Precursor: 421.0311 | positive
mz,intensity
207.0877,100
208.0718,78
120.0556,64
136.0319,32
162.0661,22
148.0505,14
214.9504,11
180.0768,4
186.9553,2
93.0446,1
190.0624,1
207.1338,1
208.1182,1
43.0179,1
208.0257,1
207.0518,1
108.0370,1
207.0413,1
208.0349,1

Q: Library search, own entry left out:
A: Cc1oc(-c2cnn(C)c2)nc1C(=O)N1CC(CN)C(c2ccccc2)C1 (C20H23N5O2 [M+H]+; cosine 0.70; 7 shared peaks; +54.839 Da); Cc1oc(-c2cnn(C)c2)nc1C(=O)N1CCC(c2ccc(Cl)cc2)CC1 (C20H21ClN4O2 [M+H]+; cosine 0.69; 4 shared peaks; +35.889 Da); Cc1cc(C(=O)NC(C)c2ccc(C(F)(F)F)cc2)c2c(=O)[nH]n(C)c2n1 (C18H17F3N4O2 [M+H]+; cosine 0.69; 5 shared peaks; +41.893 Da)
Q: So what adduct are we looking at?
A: [M+H]+
Q: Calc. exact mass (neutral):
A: 420.0233
Q: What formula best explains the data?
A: C17H14BrFN4O3
Q: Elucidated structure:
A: Cc1oc(-c2cnn(C)c2)nc1C(=O)NC1COc2cc(F)c(Br)cc21
Q: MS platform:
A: Orbitrap ID-X
Q: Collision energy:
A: merged NCE 15/20/60
